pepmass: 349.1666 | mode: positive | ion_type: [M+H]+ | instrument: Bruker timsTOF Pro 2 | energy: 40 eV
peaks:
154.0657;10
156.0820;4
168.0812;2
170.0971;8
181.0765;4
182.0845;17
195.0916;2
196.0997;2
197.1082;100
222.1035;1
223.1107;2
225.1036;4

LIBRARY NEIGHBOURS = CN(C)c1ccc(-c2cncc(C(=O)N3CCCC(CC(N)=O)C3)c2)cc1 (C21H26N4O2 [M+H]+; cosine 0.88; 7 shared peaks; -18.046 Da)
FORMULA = C20H20N4O2
FRAGMENTS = 225.1036 C14H13N2O+, 197.1082 C13H13N2+, 182.0845 C12H10N2+, 181.0765 C12H9N2+, 156.0820 C11H10N+, 154.0657 C11H8N+
SMILES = CN(C)c1ccc(-c2cncc(C(=O)NCc3cccc(=O)[nH]3)c2)cc1
